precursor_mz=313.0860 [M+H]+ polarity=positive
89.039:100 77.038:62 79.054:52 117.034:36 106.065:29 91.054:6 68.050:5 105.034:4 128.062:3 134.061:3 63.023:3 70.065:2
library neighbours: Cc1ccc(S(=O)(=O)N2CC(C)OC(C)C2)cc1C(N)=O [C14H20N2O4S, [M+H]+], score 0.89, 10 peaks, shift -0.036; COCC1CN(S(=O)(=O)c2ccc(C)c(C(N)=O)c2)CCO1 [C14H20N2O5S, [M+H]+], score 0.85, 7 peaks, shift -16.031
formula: C13H16N2O5S
precursor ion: C13H17N2O5S+
fragments: 117.034 C8H5O+, 106.065 C7H8N+, 91.054 C7H7+, 89.039 C7H5+, 77.038 C6H5+
diagnostic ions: 105.034 = benzoyl, 77.038 = phenyl, 70.065 = pyrrolinium (proline/pyrrolidine immonium)
smiles: Cc1ccc(S(=O)(=O)N2CCC(C(=O)O)C2)cc1C(N)=O
instrument: Bruker timsTOF Pro 2
collision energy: 60 eV
ccs: 167.0
